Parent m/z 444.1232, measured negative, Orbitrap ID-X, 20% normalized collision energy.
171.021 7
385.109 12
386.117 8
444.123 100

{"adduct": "[M-H]-", "candidate_formulas": "C21H20F5NO4 (-1.7 ppm), C23H24ClNO6 (+2.8 ppm), C15H28ClN3O8S (+4.3 ppm), C14H28N3O9PS (+4.7 ppm), C17H22F2N5O5P (-4.9 ppm); 124 CHNOPSFCl formulas within 5 ppm", "formula": "C23H24ClNO6", "fragments": "386.117 C21H21ClNO4-, 385.109 C21H20ClNO4-, 171.021 C8H8ClO2-", "smiles": "CCOc1cc(C2C3=C(CCCC3=O)NC3=C2C(=O)CCC3)cc(Cl)c1OCC(=O)O"}
